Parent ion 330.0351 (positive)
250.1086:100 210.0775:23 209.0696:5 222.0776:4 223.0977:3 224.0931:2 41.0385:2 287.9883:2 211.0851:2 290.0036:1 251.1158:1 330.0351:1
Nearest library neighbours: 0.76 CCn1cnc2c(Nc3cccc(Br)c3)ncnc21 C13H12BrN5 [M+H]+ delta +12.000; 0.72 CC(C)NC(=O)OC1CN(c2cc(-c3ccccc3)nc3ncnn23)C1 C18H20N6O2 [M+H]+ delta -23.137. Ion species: [M+H]+. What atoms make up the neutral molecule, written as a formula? C14H12BrN5. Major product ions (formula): 250.1086 C14H12N5+; 210.0775 C11H8N5+; 209.0696 C11H7N5+. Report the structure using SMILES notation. Brc1ccccc1Nc1ncnc2c1ncn2C1CC1. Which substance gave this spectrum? N-(2-bromophenyl)-9-cyclopropyl-9H-purin-6-amine. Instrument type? Orbitrap ID-X. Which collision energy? NCE 60.
